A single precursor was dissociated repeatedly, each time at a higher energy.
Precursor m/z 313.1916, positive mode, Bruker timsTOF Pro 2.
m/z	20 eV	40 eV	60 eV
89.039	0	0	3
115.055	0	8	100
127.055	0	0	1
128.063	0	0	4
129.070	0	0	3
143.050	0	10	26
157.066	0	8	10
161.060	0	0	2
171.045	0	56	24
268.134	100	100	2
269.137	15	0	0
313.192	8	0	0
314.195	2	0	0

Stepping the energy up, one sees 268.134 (C17H18NO2+) lose its lead to 115.055 (C9H7+).
1. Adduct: [M+H]+
2. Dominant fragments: 268.134 C17H18NO2+; 171.045 C11H7O2+; 143.050 C10H7O+; 115.055 C9H7+
3. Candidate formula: C19H24N2O2
4. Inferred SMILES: CN(C)CC1CCCCN1C(=O)c1cccc(-c2ccoc2)c1
